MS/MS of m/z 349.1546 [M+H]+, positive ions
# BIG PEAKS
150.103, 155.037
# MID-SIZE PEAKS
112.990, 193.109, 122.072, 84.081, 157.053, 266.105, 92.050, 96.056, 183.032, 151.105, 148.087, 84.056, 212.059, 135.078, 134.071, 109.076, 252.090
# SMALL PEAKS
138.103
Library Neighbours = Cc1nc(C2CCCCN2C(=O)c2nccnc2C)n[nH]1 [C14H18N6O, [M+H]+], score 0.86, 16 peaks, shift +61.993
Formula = C16H21ClN6O
Rdbe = 9
Smiles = Cc1nc(C2CCCCN2C(=O)c2nc(C(C)C)ncc2Cl)n[nH]1
Instrument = Bruker timsTOF Pro 2
Collision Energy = 40 eV
Ccs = 182.6
